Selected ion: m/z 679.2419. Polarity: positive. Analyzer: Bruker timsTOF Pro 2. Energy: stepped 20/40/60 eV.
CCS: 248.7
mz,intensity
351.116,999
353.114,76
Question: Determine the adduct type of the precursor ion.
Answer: [2M+Na]+
Question: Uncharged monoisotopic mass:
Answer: 328.1257
Question: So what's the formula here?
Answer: C15H21FN2O3S
